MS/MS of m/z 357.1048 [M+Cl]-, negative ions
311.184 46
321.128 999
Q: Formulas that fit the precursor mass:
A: C16H22N2O3S (+0.9 ppm), C10H23N6O2PS (+4.1 ppm), C14H27O4PS (-4.2 ppm); 23 CHNOPSFCl formulas within 5 ppm
Q: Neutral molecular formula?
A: C16H22N2O3S
Q: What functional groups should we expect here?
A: amide, aniline nitrogen, sulfonamide, benzene ring
Q: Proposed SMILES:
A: CC(C)S(=O)(=O)Nc1ccc2c(c1)CN(C(=O)C1CC1)CC2
Q: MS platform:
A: Orbitrap ID-X
Q: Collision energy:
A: NCE 15
